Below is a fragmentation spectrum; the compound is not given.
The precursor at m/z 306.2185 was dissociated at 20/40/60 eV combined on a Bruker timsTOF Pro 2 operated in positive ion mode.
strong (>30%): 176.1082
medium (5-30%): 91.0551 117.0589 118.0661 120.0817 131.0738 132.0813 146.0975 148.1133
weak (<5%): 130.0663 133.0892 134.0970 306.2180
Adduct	[M+H]+
Neutral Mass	305.2103
Precursor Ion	C17H28N3O2+
Fragments	176.1082 C11H14NO+; 148.1133 C10H14N+; 146.0975 C10H12N+; 118.0661 C8H8N+; 91.0551 C7H7+
Diagnostic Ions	91.0551 = benzyl/tropylium
Formula	C17H27N3O2
Rdbe	6
Groups	secondary amine; tertiary amine; aniline nitrogen; benzene ring; morpholine
Smiles	CN1CCOC(CNCc2ccccc2N2CCOCC2)C1
